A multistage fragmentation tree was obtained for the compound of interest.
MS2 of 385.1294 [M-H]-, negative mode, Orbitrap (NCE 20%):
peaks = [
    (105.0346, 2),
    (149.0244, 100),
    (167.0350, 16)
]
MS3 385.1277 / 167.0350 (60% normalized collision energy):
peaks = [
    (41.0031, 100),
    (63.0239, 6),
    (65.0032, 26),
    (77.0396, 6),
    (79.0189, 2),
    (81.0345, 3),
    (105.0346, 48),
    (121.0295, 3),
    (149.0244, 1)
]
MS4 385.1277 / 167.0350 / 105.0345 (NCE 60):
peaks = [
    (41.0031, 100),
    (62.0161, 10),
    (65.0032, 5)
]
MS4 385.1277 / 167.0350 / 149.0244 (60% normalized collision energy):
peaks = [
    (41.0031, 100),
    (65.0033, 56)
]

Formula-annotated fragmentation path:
C21H21O7-, minus C13H14O3 gives C8H7O4-, minus CH2O3 gives C7H5O-
C21H21O7-, minus C13H14O3 gives C8H7O4-, minus H2O gives C8H5O3-
FORMULA	C21H22O7
NP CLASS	Polyketides / Chromanes
SMILES	CC=CC1=CC2=CC(=O)C(C)(O)C(OC(=O)c3c(C)cc(O)cc3O)C2CO1
MAIN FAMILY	Trichocomaceae
